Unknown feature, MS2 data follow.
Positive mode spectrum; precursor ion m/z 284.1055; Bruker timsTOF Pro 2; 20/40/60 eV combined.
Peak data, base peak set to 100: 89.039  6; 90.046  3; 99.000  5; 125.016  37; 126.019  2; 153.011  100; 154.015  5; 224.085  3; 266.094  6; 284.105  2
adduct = [M+H]+
neutral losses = H2O (water) to 266.094
formula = C14H18ClNO3
smiles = Cc1cccc(C(=O)N(CCC(=O)O)C(C)C)c1Cl
